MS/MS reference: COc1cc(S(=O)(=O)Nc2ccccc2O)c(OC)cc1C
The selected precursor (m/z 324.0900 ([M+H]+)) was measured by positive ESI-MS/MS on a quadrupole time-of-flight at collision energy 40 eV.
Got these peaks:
80.050	27	C5H6N+
91.055	73	C7H7+
108.045	33	C6H6NO+
109.053	66	C6H7NO+
121.065	21	C8H9O+
137.060	100	C8H9O2+
139.076	22	C8H11O2+
152.084	58	C9H12O2+
CCS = 173.4
